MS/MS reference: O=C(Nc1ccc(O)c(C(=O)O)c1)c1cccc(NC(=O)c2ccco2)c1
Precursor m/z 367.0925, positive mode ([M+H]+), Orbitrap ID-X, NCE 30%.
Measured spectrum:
(95.0128 9) (C5H3O2+)
(120.0443 3) (C7H6NO+)
(214.0500 100) (C12H8NO3+)
(255.0765 5) (C14H11N2O3+)
(349.0818 19) (C19H13N2O5+)
(367.0924 10) (C19H15N2O6+)
